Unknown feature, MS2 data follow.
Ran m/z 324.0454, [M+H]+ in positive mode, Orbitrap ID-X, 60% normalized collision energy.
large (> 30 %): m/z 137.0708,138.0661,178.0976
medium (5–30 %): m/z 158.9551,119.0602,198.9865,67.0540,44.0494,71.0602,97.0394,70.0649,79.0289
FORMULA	C12H14BrN5O
SMILES	c1(OC)cc(N2CC(Cn3cc(Br)cn3)C2)ncn1
